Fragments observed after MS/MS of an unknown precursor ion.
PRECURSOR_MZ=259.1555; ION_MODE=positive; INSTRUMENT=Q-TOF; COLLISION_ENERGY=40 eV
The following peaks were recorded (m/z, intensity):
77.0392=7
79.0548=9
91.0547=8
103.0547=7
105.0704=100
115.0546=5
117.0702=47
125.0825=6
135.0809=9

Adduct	[M+H]+
Precursor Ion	C14H19N4O+
Formula	C14H18N4O
Groups	alcohol, benzene ring
Smiles	Cc1nnc(NCc2ccc(CCO)cc2)nc1C
